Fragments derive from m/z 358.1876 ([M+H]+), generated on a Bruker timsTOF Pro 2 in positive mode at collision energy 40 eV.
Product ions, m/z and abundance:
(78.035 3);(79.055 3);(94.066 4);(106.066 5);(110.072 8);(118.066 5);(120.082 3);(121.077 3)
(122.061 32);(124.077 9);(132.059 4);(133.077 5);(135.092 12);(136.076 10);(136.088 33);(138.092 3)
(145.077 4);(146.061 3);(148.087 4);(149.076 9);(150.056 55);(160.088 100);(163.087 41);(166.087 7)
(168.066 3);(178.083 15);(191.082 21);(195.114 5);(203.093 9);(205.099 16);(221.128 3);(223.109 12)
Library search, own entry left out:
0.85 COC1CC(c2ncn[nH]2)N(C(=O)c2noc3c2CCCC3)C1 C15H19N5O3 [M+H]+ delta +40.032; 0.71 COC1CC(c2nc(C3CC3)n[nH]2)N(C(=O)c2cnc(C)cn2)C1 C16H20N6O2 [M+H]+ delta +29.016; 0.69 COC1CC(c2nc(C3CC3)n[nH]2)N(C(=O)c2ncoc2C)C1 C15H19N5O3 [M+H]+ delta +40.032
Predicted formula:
C18H23N5O3
Parent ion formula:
C18H24N5O3+
Propose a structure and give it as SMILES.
COC1CC(c2nc(C3CC3)n[nH]2)N(C(=O)c2noc3c2CCCC3)C1
